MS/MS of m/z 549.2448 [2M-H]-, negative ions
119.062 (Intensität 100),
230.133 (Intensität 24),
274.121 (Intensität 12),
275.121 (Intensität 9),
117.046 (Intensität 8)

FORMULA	C14H17N3O3
FRAGMENTS	274.121 C14H16N3O3-, 119.062 C7H7N2-, 117.046 C7H5N2-
RDBE	8
SMILES	O=C(O)C1CCCN(C(=O)c2cncnc2C2CC2)C1
INSTRUMENT	Bruker timsTOF Pro 2
COLLISION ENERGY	60 eV
CCS	230.3
